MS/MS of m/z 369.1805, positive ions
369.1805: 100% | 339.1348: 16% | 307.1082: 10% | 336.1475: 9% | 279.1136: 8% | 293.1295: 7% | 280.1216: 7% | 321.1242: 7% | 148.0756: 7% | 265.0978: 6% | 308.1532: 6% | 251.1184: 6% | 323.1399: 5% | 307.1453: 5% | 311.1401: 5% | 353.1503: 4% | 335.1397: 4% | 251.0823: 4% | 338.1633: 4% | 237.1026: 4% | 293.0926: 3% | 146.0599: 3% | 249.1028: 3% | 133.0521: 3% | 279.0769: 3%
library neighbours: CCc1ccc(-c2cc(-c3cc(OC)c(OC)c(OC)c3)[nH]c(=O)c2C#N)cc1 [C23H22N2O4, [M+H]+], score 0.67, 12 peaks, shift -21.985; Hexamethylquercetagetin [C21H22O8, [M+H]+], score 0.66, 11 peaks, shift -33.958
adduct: [M+H]+
neutral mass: 368.1736
candidate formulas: C21H24N2O4 (-1.0 ppm), C16H33ClN2OS2 (+2.6 ppm), C15H33N2O2PS2 (+3.0 ppm), C22H20N6 (-4.7 ppm); 34 CHNOPSFCl formulas within 5 ppm
formula: C21H24N2O4
fragments: 339.1348 C19H19N2O4+; 336.1475 C20H20N2O3+; 321.1242 C19H17N2O3+; 308.1532 C19H20N2O2+; 307.1082 C18H15N2O3+; 293.1295 C18H17N2O2+; 280.1216 C17H16N2O2+; 279.1136 C17H15N2O2+
smiles: CCOc1ccc(-c2cn(C)nc2-c2cc(OC)c(OC)c(OC)c2)cc1
name: Tubulin inhibitor 1
instrument: Orbitrap ID-X
collision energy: merged NCE 20/45/60
